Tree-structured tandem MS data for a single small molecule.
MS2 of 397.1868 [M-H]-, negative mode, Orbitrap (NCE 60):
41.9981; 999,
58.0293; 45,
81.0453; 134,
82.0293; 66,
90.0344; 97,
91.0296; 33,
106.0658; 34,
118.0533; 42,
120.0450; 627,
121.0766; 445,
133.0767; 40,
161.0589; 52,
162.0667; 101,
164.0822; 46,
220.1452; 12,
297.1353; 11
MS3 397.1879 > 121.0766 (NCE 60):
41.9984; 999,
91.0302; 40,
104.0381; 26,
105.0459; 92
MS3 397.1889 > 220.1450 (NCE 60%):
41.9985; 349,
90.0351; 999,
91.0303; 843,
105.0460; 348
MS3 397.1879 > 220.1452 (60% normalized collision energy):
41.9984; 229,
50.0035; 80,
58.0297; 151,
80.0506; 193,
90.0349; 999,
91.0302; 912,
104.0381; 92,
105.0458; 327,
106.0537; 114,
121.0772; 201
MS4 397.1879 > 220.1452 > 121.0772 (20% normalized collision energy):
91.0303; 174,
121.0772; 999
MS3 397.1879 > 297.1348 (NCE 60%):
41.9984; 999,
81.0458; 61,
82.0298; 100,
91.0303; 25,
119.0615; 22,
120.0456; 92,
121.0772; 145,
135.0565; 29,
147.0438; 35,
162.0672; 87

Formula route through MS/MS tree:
C21H25N4O4- -(C14H16N2O4)-> C7H9N2-
C21H25N4O4- -(C9H7NO3)-> C12H18N3O- -(C5H9NO)-> C7H9N2-
C21H25N4O4- -(C5H8O2)-> C16H17N4O2-
{"formula": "C21H26N4O4", "smiles": "Cn1cc(C2C(CNC(=O)c3cccc(C(=O)O)c3)CC(=O)N2C(C)(C)C)cn1"}
